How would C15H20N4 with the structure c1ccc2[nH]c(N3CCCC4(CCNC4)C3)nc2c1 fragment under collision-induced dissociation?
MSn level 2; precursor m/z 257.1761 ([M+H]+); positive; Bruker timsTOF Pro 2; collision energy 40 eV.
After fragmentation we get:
<peakList>
<p mz="95.086" rel_int="31" annotation="C7H11+"/>
<p mz="96.082" rel_int="15" annotation="C6H10N+"/>
<p mz="119.061" rel_int="19" annotation="C7H7N2+"/>
<p mz="124.113" rel_int="36" annotation="C8H14N+"/>
<p mz="133.064" rel_int="13" annotation="C7H7N3+"/>
<p mz="134.072" rel_int="80" annotation="C7H8N3+"/>
<p mz="146.072" rel_int="78" annotation="C8H8N3+"/>
<p mz="160.088" rel_int="20" annotation="C9H10N3+"/>
<p mz="200.119" rel_int="42" annotation="C12H14N3+"/>
<p mz="212.117" rel_int="15" annotation="C13H14N3+"/>
<p mz="214.134" rel_int="10" annotation="C13H16N3+"/>
<p mz="226.134" rel_int="18" annotation="C14H16N3+"/>
<p mz="228.150" rel_int="56" annotation="C14H18N3+"/>
<p mz="240.150" rel_int="22" annotation="C15H18N3+"/>
<p mz="255.161" rel_int="11"/>
<p mz="257.176" rel_int="100" annotation="C15H21N4+"/>
</peakList>
